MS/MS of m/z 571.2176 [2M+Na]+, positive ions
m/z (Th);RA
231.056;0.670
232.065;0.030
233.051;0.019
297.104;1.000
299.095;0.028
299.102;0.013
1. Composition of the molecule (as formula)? C15H18N2OS
2. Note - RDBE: 8
3. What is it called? N-[cyclopropyl(1,3-thiazol-2-yl)methyl]bicyclo[2.2.1]hept-5-ene-2-carboxamide
4. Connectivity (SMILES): O=C(NC(c1nccs1)C1CC1)C1CC2C=CC1C2
5. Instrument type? Bruker timsTOF Pro 2
6. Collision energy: 20/40/60 eV combined
7. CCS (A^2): 235.5
